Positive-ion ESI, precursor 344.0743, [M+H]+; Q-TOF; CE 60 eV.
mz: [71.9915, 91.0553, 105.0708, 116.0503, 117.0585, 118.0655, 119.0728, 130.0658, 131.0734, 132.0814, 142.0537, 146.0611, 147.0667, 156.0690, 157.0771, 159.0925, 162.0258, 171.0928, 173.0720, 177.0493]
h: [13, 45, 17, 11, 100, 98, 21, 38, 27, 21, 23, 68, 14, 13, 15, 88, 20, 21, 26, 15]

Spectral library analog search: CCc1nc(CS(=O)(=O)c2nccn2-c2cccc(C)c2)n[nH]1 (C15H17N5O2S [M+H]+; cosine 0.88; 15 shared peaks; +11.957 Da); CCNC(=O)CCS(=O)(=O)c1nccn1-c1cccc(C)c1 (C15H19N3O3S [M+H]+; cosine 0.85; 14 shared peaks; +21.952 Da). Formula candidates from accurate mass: C13H17N3O4S2 (+2.8 ppm), C8H10ClF4N9 (-4.0 ppm), C15H16Cl2FN3O (+4.6 ppm), C17H9N7S (+8.8 ppm); 98 CHNOPSFCl formulas within 10 ppm. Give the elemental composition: C13H17N3O4S2. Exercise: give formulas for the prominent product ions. 177.0493 C9H9N2S+; 162.0258 C8H6N2S+; 159.0925 C10H11N2+; 157.0771 C10H9N2+; 91.0553 C7H7+. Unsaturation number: 7. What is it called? 3-{[1-(3-methylphenyl)-1H-imidazol-2-yl]sulfonyl}propane-1-sulfonamide. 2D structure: C(CS(N)(=O)=O)CS(=O)(=O)c1nccn1-c1cccc(C)c1.
